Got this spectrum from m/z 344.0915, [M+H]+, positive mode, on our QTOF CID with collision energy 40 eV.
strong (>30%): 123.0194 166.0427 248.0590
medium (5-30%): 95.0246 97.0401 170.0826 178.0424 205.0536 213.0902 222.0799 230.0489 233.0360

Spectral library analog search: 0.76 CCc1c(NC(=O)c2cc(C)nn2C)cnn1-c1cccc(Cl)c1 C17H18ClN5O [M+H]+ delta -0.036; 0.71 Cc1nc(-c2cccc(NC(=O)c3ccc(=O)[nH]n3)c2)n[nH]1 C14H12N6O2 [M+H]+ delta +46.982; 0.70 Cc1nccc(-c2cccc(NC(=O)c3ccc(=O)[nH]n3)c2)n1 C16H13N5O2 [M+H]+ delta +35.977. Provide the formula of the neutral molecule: C16H14ClN5O2. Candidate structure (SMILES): CCc1c(NC(=O)c2ccc(=O)[nH]n2)cnn1-c1cccc(Cl)c1.
